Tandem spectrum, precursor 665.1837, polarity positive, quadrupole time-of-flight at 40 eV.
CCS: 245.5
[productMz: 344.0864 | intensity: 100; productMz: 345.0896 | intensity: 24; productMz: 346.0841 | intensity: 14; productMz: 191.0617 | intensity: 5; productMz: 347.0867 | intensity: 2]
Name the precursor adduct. [2M+Na]+. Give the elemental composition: C15H19N3OS2. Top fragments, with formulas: 344.0864 C15H19N3NaOS2+, 191.0617 C8H12N2NaS+. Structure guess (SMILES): Cc1nc(C2CCCN2C(=O)NCc2cscc2C)cs1.
